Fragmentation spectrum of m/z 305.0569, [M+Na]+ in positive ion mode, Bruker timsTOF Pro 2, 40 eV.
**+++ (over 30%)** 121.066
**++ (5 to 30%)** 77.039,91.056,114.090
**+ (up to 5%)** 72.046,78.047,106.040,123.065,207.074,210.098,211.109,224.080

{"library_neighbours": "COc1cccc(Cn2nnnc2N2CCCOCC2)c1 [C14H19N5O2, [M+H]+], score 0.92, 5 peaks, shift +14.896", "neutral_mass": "282.0674", "candidate_formulas": "C12H14N2O4S (+0.9 ppm), C12H17ClF2OS (+7.1 ppm), C10H13F3N2O2S (+9.6 ppm); 45 CHNOPSFCl formulas within 10 ppm", "formula": "C12H14N2O4S", "fragments": "121.066 C8H9O+, 91.056 C7H7+, 77.039 C6H5+", "diagnostic_ions": "91.056 = benzyl/tropylium, 77.039 = phenyl", "groups": "methoxy; sulfonamide; benzene ring", "smiles": "n1oc(C)cc1NS(=O)(=O)Cc1cccc(OC)c1"}
